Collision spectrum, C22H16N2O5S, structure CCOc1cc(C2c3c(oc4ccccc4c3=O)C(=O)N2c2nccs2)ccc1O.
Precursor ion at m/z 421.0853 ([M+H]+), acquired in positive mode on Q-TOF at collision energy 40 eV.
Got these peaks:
{162.997, 12}|{239.047, 13}|{255.023, 88}|{283.018, 100}
